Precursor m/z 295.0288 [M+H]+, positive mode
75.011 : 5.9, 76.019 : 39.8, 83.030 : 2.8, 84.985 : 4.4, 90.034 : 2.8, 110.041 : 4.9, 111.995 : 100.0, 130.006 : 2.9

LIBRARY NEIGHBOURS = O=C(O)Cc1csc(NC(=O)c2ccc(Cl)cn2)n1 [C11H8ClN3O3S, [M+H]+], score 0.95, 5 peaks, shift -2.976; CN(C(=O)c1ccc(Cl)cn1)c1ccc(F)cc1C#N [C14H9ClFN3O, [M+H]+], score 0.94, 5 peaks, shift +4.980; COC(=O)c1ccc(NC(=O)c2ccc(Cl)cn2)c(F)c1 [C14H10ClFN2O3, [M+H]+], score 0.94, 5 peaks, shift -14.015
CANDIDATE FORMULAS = C9H9F2N2O5P (-0.6 ppm), C13H8ClFN2O3 (+2.6 ppm), C12H13Cl2FO3 (-3.6 ppm), C11H4F6N2O (-4.3 ppm), C8H17Cl2FN2S2 (+7.1 ppm); 71 CHNOPSFCl formulas within 10 ppm
FORMULA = C13H8ClFN2O3
GROUPS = carboxylic acid, amide, benzene ring, pyridine, aryl fluoride, aryl chloride
SMILES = Fc1ccc(C(=O)O)cc1NC(=O)c1ccc(Cl)cn1
INSTRUMENT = Bruker timsTOF Pro 2
COLLISION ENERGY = 60 eV
CCS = 167.5
